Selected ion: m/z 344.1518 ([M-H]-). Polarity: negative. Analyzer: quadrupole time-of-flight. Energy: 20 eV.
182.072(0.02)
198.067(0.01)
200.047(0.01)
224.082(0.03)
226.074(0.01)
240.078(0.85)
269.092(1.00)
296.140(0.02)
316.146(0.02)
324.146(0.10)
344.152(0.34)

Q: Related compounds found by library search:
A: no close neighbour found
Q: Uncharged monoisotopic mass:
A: 345.1601
Q: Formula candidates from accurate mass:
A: C17H20FN5O2 (-3.0 ppm), C11H25ClFN5O4 (+3.4 ppm), C9H21F2N7O5 (+5.4 ppm), C17H29ClNO2P (-9.8 ppm); 47 CHNOPSFCl formulas within 10 ppm
Q: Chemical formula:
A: C17H20FN5O2
Q: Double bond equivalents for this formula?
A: 10
Q: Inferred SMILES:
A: CC(OCC1CC1)C(=O)Nc1cc(-n2nnnc2C2CC2)ccc1F
